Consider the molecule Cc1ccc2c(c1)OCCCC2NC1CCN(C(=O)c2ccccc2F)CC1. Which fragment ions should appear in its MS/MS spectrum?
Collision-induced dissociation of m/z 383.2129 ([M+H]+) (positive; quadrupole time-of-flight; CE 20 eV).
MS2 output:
strong (>30%): 223.125 [C12H16FN2O+] 161.097
medium (5-30%): 206.098 [C12H13FNO+]
